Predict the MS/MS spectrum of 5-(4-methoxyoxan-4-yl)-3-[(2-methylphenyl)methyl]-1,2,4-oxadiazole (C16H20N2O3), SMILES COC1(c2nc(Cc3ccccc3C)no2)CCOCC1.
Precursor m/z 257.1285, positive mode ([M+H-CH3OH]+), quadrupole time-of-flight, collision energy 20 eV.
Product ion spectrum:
idx | ProductMz | Height | assignment
1 | 105.071 | 772 | C8H9+
2 | 130.065 | 207 | 
3 | 131.073 | 288 | 
4 | 159.093 | 392 | C10H11N2+
5 | 199.123 | 195 | C13H15N2+
6 | 212.095 | 233 | C13H12N2O+
7 | 227.118 | 999 | C14H15N2O+
8 | 257.129 | 119 | C15H17N2O2+
Ion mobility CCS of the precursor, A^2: 166.2
